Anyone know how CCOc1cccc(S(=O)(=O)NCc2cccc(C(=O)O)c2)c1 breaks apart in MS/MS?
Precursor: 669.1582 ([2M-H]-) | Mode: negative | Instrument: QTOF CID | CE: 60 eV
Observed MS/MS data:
<pre>
MZ=156.997; y=9
MZ=170.029; y=15
MZ=185.028; y=8
MZ=200.039; y=36
MZ=262.054; y=100
MZ=290.086; y=33
MZ=306.044; y=9
MZ=334.075; y=30
</pre>
